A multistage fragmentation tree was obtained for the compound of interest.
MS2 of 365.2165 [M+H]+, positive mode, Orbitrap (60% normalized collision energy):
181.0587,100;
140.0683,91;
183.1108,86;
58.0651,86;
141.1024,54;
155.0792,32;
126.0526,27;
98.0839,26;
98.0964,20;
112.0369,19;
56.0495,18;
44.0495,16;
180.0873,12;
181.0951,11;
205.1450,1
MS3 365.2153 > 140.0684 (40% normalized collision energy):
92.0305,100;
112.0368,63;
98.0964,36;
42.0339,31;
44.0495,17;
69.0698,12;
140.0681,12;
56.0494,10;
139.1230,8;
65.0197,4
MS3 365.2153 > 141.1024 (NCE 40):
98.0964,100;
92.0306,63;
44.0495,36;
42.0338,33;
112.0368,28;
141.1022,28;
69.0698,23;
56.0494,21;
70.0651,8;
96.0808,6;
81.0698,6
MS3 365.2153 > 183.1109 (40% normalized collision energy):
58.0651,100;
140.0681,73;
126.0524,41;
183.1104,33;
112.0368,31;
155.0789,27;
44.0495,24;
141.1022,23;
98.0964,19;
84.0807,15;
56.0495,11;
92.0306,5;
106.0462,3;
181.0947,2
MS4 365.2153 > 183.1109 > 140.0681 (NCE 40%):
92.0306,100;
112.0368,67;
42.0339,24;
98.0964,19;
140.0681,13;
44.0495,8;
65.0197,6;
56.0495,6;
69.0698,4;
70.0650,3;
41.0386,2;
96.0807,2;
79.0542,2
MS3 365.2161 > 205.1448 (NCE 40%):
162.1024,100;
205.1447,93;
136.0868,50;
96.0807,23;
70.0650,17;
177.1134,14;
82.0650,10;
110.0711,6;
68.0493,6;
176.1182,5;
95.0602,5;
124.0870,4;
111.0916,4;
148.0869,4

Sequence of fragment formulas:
C16H28F3N4O2+ -(C11H19N3O2)-> C5H9F3N+
C16H28F3N4O2+ -(C9H15F3N2O)-> C7H13N2O+
C16H28F3N4O2+ -(C9H14N2O2)-> C7H14F3N2+ -(C2H5N)-> C5H9F3N+
C16H28F3N4O2+ -(C5H11F3O2)-> C11H17N4+
What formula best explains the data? C16H27F3N4O2. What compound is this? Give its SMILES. C1CN(CC(F)(F)F)CCCN1C(=O)NCC1CCN(C(C)=O)CC1.
